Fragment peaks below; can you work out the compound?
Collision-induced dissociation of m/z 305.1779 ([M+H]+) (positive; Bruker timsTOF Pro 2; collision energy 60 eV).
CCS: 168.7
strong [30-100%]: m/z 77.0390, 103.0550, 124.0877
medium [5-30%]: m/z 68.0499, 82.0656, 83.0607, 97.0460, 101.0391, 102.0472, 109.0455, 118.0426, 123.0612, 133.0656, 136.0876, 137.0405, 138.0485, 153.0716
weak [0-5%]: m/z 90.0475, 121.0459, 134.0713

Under [M+H]+, neutral M equals 305.1779 - 1.0073 = 304.1706 Da.
Considering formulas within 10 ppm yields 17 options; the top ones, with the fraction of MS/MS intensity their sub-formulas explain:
C16H21FN4O +2.2 ppm, 100%
C19H20N4 +6.0 ppm, 93%
C9H18F2N10 +7.3 ppm, 97%
Consensus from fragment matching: C16H21FN4O (+2.2 ppm error, RDBE 8).
Breaking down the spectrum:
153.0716 C9H10FO+, loss of C7H12N4
137.0405 C8H6FO+, loss of C8H16N4
133.0656 C9H9O+, loss of C7H13FN4
123.0612 C8H8F+, loss of C8H14N4O
121.0459 C8H6F+, loss of C8H16N4O
109.0455 C7H6F+, loss of C9H16N4O; fluorobenzyl
101.0391 C8H5+, loss of C8H17FN4O
97.0460 C6H6F+, loss of C10H16N4O
77.0390 C6H5+, loss of C10H17FN4O; phenyl
Structural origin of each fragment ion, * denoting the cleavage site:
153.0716 *C(C)c1c(F)cccc1OC
133.0656 *c1cccc(OC)c1C(*)C
123.0612 *c1cccc(F)c1C(*)C
121.0459 *c1cccc(F)c1C(*)C
Formula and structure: C16H21FN4O; COc1cccc(F)c1C(C)NCc1nnc(C2CC2)n1C
